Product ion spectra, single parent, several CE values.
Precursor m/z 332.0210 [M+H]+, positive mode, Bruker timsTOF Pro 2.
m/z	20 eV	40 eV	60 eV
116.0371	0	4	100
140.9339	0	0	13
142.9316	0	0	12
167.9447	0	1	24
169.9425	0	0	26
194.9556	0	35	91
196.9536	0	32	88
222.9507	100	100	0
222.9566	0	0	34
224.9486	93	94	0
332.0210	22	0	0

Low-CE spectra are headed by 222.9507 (C8H4BrN2O+); high-CE spectra are headed by 116.0371 (C7H4N2+).
Question: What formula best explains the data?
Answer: C12H12BrF2N3O
Question: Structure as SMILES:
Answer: CCN(CC(F)F)C(=O)c1cc(Br)cc2[nH]cnc12
Question: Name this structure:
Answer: 6-bromo-N-(2,2-difluoroethyl)-N-ethyl-1H-1,3-benzodiazole-4-carboxamide
